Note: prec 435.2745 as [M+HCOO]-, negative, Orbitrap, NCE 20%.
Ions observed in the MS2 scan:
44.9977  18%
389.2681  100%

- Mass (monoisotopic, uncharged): 390.2770
- Possible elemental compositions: C18H39N4O3P (+0.8 ppm), C24H38O4 (-1.8 ppm), C17H35FN6O3 (+2.1 ppm), C15H32F2N10 (-4.2 ppm), C17H35F5N4 (-4.8 ppm); 11 CHNOPSFCl formulas within 5 ppm
- From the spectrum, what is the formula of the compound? C24H38O4
- Major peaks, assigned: 389.2681 C24H37O4-; 44.9977 CHO2-
- What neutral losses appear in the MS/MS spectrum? CH2O2 (formic acid from the adduct) to 389.2681
- Compute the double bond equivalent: 6
- What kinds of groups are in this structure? carboxylic acid, ketone, alcohol, steroid-type tetracycle
- Inferred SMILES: CC(CCC(=O)O)C1CCC2C3CCC4CC(O)CCC4(C)C3CC(=O)C12C
- Compound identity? 12-Ketolithocholic acid
